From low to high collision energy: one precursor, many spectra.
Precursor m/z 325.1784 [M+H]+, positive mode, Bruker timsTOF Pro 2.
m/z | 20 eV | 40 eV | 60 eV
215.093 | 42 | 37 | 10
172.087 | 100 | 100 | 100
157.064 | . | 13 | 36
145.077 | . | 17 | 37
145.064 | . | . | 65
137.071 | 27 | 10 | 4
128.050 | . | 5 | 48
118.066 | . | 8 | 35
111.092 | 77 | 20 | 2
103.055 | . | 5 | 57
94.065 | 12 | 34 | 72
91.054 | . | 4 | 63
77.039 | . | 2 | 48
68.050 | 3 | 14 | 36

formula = C17H20N6O
smiles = CC(NC(=O)NCCn1cccc1)c1cccc(-n2cncn2)c1
